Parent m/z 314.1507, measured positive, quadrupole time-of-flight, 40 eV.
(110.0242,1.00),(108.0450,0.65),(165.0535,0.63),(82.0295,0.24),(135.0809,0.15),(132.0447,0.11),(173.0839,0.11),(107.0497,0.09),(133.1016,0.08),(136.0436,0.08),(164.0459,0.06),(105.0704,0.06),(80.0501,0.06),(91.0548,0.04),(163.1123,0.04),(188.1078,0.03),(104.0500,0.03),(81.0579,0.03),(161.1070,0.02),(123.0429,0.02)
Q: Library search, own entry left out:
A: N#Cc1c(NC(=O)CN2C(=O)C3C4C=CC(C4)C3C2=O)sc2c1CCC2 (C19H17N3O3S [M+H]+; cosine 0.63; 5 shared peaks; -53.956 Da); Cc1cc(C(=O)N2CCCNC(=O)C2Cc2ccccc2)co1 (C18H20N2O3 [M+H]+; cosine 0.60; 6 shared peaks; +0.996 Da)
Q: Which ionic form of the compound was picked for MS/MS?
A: [M+H]+
Q: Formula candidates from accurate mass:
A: C17H19N3O3 (+2.5 ppm), C13H25ClFNO4 (-7.0 ppm), C10H16FN9O2 (+7.4 ppm), C11H24ClN3O5 (+9.5 ppm); 34 CHNOPSFCl formulas within 10 ppm
Q: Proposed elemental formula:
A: C17H19N3O3
Q: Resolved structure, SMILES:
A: c1(-c2nnc(COc3ccc(C(C)(C)C)cc3)o2)ocnc1C
Q: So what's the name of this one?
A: 2-[(4-tert-butylphenoxy)methyl]-5-(4-methyl-1,3-oxazol-5-yl)-1,3,4-oxadiazole
